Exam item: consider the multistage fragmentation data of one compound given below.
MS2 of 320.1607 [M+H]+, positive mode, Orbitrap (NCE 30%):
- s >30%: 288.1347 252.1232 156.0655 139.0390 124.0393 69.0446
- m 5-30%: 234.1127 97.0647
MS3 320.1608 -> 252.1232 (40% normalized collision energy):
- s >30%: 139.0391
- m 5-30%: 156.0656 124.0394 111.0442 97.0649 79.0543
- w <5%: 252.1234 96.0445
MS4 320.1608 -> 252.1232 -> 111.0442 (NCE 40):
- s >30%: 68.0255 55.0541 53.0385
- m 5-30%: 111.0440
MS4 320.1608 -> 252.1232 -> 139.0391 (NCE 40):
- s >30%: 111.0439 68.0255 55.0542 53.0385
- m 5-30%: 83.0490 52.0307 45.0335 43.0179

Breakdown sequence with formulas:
C16H22N3O4+ -(C3H4N2)-> C13H18NO4+ -(C7H11NO2)-> C6H7O2+
C16H22N3O4+ -(C3H4N2)-> C13H18NO4+ -(C6H11NO)-> C7H7O3+
Candidate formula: C16H21N3O4
Which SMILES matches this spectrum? COCc1ccc(C(=O)NC2CC(Cn3ccnc3)CC2O)o1
